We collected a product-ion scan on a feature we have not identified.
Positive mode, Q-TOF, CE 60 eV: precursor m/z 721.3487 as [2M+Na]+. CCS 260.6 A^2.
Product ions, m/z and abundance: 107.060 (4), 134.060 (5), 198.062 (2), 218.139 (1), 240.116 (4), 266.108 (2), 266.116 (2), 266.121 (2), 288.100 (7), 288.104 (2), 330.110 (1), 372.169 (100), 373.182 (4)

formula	C21H23N3O2
rdbe	12
smiles	c1ccc(CC(=O)Nc2c(C)cccc2-c2nc(C(C)C)no2)c(C)c1
name	N-{2-methyl-6-[3-(propan-2-yl)-1,2,4-oxadiazol-5-yl]phenyl}-2-(2-methylphenyl)acetamide
